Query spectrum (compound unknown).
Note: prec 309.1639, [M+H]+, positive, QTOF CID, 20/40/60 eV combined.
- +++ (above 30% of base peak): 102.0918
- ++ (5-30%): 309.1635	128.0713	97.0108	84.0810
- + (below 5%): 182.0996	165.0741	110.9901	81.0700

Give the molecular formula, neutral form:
C16H24N2O2S
SMILES:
O=C(NCC1(c2cccs2)CCCC1)N(CCO)C1CC1
